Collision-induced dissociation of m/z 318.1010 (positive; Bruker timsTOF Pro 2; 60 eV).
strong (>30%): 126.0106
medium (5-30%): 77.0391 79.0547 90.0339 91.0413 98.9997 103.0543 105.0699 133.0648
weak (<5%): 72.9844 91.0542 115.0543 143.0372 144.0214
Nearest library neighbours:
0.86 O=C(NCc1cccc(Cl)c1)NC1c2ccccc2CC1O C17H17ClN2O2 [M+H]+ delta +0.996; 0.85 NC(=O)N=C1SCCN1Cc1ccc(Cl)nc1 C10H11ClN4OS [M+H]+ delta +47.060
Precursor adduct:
[M+H]+
From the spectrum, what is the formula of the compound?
C16H16ClN3O2
Annotate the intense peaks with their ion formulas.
126.0106 C6H5ClN+, 105.0699 C8H9+, 90.0339 C6H4N+
Degree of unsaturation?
10
Structure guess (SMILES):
O=C(NCc1ccc(Cl)cn1)NC1c2ccccc2CC1O
